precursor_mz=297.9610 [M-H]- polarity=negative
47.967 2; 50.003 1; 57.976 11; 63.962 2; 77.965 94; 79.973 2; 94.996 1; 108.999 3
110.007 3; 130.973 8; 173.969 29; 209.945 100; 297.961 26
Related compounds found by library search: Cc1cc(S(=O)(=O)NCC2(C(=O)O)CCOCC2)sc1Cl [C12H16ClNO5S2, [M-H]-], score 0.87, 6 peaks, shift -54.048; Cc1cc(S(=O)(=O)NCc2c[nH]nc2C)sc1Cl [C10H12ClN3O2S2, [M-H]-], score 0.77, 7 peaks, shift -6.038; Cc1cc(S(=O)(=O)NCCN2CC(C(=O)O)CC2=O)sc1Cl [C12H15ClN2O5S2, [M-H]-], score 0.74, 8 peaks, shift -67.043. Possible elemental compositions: C12H4F3NOS2 (-1.2 ppm), C8H10ClNO5S2 (-2.1 ppm), C6H10Cl2F2NO4P (-3.3 ppm), C9H5N3O5S2 (+4.1 ppm); 20 CHNOPSFCl formulas within 5 ppm. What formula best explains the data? C8H10ClNO5S2. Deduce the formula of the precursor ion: C8H9ClNO5S2-. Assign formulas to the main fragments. 209.945 C5H5ClNO2S2-, 173.969 C5H4NO2S2-, 130.973 C5H4ClS-, 77.965 NO2S-, 57.976 CNS-. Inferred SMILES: Cc1cc(S(=O)(=O)NCC(O)C(=O)O)sc1Cl. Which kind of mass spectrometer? Orbitrap ID-X, MSn scans merged into one pseudo-MS2. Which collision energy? NCE 20/30/40/60 merged.
